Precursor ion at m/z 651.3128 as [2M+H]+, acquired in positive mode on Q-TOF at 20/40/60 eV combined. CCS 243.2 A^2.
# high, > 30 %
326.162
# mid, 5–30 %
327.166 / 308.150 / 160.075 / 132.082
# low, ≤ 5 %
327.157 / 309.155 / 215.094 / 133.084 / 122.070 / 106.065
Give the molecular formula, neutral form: C17H19N5O2
Identify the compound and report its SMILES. CNc1nc(C)cc(C(=O)NC2CCN(c3ccccc3)C2=O)n1
